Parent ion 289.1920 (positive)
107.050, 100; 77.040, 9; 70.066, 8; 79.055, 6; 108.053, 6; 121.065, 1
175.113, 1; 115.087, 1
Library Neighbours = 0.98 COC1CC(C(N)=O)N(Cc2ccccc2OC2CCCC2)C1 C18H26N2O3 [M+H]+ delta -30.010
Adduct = [M+H]+
Formula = C17H24N2O2
Name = (2S)-N-{[2-(cyclopentyloxy)phenyl]methyl}pyrrolidine-2-carboxamide
Smiles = O=C(NCc1ccccc1OC1CCCC1)C1CCCN1
Instrument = Bruker timsTOF Pro 2
Collision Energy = 40 eV
Ccs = 175.5
